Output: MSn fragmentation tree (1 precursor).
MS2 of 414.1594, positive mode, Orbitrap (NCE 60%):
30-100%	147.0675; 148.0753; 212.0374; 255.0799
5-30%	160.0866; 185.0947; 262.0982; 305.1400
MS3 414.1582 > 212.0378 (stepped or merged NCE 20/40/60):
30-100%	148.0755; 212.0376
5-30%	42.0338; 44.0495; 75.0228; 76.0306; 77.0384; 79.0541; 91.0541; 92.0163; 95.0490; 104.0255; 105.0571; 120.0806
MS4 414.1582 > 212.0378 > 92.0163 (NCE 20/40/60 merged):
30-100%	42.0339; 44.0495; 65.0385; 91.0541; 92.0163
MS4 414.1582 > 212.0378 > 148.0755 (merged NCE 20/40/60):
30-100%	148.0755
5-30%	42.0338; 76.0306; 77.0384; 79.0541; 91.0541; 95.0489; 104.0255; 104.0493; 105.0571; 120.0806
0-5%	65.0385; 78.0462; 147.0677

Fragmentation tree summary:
C20H24N5O3S+ -(C11H14N4)-> C9H10NO3S+ -(C7H4O2)-> C2H6NOS+
C20H24N5O3S+ -(C11H14N4)-> C9H10NO3S+ -(O2S)-> C9H10NO+
Question: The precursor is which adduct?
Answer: [M+H]+
Question: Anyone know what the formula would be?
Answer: C20H23N5O3S
Question: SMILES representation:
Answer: Cc1cc(-c2cccnc2)nn1CCNC(=O)c1ccc(S(=O)(=O)N(C)C)cc1
